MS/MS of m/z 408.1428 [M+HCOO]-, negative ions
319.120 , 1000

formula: C18H17N7O2
smiles: c1ccc2c(c1)CC(C(N)=O)N(C(=O)c1cccc(-n3nnnc3N)c1)C2
instrument: Orbitrap ID-X
collision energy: 20% (normalized)
